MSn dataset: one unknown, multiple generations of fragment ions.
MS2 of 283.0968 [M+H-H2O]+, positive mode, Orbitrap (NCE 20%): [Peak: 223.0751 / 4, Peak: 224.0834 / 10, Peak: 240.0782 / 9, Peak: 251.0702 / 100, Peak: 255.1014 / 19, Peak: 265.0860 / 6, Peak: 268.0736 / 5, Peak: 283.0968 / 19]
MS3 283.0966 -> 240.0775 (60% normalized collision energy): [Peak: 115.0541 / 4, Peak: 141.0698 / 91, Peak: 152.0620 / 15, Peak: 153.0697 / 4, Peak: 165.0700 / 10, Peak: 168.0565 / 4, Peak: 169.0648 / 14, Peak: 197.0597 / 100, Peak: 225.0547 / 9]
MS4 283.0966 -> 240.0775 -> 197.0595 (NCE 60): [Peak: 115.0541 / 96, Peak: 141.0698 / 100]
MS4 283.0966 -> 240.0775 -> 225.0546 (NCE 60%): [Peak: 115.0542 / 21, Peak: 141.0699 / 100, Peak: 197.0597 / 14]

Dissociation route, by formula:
C17H15O4+ -(C2H3O)-> C15H12O3+ -(C2H3O)-> C13H9O2+
C17H15O4+ -(C2H3O)-> C15H12O3+ -(CH3)-> C14H9O3+
formula	C17H16O5
smiles	COc1cccc(C(O)C2OC(=O)c3ccccc32)c1OC
